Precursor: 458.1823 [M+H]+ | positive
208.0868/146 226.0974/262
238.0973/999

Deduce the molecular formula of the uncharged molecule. C25H23N5O4. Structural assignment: CCOc1ccc(-c2noc(Cn3ccn4nc(-c5ccccc5C)cc4c3=O)n2)cc1OC. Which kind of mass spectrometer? Orbitrap ID-X. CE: NCE 60%.
